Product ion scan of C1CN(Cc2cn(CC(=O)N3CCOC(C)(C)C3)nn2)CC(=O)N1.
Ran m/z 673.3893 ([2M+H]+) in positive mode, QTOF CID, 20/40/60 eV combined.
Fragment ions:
HIGH (above 30% of base peak): 337.198
MID (5-30%): 128.108 / 137.070 / 156.102 / 209.129
LOW (below 5%): 166.098
